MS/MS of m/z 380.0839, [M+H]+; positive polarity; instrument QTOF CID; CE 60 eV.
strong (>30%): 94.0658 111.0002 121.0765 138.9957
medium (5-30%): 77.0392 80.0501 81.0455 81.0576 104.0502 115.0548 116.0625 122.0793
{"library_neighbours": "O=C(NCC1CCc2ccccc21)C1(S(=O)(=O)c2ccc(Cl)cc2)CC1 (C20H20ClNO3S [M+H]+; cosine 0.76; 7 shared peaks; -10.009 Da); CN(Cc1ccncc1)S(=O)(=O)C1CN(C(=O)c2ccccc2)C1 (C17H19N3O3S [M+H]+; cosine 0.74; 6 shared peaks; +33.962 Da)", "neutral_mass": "379.0757", "candidate_formulas": "C14H21NO7S2 (+1.8 ppm), C17H18ClN3O3S (+2.3 ppm), C15H17F4N3S2 (-8.9 ppm); 151 CHNOPSFCl formulas within 10 ppm", "formula": "C17H18ClN3O3S", "smiles": "O=C(NC1CCc2[nH]ncc2C1)C1(S(=O)(=O)c2ccc(Cl)cc2)CC1"}
